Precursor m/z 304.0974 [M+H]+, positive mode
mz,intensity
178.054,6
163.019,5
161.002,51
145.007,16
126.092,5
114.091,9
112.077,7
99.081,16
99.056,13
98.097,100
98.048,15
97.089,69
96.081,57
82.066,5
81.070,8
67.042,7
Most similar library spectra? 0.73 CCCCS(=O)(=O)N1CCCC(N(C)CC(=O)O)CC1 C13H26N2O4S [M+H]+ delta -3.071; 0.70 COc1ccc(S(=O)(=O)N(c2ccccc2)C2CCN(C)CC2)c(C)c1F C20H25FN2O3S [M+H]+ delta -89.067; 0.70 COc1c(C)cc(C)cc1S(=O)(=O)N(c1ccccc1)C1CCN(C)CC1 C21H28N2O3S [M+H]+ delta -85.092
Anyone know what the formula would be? C11H17N3O5S
Which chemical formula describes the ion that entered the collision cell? C11H18N3O5S+
What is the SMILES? CCC1(C(=O)O)CCCN1S(=O)(=O)c1c(N)noc1C
Compound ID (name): 1-[(3-amino-5-methyl-1,2-oxazol-4-yl)sulfonyl]-2-ethylpyrrolidine-2-carboxylic acid
Which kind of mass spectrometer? Bruker timsTOF Pro 2
Energy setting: 40 eV
Collision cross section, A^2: 161.8
